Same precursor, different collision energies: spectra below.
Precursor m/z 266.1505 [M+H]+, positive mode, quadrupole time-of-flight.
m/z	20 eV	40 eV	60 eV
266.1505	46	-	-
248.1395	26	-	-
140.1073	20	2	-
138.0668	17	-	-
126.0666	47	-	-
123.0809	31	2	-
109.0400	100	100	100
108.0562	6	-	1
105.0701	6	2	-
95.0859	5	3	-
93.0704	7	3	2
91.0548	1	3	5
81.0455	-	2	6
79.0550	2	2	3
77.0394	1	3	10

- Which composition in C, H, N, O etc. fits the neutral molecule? C13H19N3O3
- Structure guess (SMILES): Cc1c[nH]nc1C(=O)NC1CC(O)C12CCOCC2
